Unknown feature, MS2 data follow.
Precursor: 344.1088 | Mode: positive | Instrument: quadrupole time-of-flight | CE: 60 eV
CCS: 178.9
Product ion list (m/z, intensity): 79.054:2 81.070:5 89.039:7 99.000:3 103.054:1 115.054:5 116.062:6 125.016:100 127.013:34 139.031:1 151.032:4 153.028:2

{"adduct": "[M+H]+", "formula": "C16H22ClNO3S", "groups": "amide, benzene ring, aryl chloride", "smiles": "CS(=O)(=O)CCNC(=O)C1(c2cccc(Cl)c2)CCCCC1"}
